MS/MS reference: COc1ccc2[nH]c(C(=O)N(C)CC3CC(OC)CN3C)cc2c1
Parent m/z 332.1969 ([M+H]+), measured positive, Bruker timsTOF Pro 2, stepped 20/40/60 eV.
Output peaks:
81.058 / 23 [C5H7N+]
94.066 / 98 [C6H8N+]
96.081 / 163 [C6H10N+]
119.050 / 153
128.108 / 637 [C7H14NO+]
146.061 / 135 [C9H8NO+]
159.150 / 192 [C8H19N2O+]
174.056 / 240 [C10H8NO2+]
185.129 / 21 [C9H17N2O2+]
300.171 / 22 [C17H22N3O2+]
332.198 / 999 [C18H26N3O3+]
